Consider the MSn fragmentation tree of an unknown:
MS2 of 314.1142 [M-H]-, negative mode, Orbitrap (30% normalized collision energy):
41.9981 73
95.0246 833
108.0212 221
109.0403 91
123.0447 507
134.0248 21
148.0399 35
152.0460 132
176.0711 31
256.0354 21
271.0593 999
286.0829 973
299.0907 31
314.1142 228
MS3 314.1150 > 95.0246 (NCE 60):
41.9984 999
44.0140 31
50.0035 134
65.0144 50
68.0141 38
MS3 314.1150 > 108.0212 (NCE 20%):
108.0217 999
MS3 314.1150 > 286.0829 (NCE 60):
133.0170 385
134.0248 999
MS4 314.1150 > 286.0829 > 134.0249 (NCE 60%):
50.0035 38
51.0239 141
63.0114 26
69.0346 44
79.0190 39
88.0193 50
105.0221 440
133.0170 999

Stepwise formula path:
C16H16N3O4- -(C12H13NO3)-> C4H3N2O-
C16H16N3O4- -(C12H14O3)-> C4H2N3O-
C16H16N3O4- -(C2H4)-> C14H12N3O4-
Question: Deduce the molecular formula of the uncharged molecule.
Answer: C16H17N3O4
Question: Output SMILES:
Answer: COc1ccc2c(c1)C(NC(=O)c1cnc(OC)nc1)CCO2
